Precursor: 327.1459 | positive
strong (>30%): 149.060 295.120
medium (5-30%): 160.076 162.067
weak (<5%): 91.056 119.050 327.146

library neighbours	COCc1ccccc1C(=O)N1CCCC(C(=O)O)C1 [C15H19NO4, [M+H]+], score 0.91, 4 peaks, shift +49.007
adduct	[M+H]+
candidate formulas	C17H18N4O3 (+2.2 ppm), C15H23N2O4P (-2.8 ppm), C17H26O2S2 (+3.7 ppm); 45 CHNOPSFCl formulas within 10 ppm
formula	C17H18N4O3
neutral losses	CH4O (methanol) to 295.120
smiles	COCc1ccccc1C(=O)NCCn1nc2ccccn2c1=O
name	2-(methoxymethyl)-N-(2-{3-oxo-2H,3H-[1,2,4]triazolo[4,3-a]pyridin-2-yl}ethyl)benzamide
instrument	Bruker timsTOF Pro 2
collision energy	20 eV
ccs	175.7
